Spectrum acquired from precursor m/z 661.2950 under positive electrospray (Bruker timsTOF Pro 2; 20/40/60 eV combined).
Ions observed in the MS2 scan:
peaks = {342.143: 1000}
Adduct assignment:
[2M+Na]+
Molecular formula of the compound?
C16H21N3O4
Can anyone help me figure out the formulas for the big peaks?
342.143 C16H21N3NaO4+
